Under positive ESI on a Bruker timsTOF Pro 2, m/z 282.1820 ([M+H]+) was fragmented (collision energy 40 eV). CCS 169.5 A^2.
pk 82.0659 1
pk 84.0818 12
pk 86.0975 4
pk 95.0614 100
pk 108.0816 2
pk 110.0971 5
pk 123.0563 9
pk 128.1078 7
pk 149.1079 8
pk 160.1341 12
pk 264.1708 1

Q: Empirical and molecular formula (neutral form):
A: C14H23N3O3
Q: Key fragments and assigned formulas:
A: 160.1341 C8H18NO2+; 128.1078 C7H14NO+; 123.0563 C6H7N2O+; 95.0614 C5H7N2+; 84.0818 C5H10N+
Q: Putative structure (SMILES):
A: c1(C)cc(CC(=O)N2CC(COC)OC(C)(C)C2)n[nH]1
Q: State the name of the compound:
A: 1-[6-(methoxymethyl)-2,2-dimethylmorpholin-4-yl]-2-(5-methyl-1H-pyrazol-3-yl)ethan-1-one
